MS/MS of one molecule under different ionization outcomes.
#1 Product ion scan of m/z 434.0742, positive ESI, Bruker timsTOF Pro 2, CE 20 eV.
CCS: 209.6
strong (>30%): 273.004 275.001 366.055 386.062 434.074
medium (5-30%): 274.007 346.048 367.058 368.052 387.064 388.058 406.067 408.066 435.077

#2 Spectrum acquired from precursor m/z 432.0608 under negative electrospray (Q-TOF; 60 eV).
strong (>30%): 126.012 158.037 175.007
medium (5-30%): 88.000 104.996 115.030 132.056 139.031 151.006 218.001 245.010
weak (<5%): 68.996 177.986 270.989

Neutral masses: 433.0669 from 434.0742 as [M+H]+; 433.0681 from 432.0608 as [M-H]-.
{"formula": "C18H11ClF3N7O", "fragments": "from the [M+H]+ precursor, 273.004 C11H5ClF3N2O+", "smiles": "O=C(Nc1cccc(-n2cnnn2)c1)c1cnn(-c2ccc(Cl)cc2)c1C(F)(F)F"}
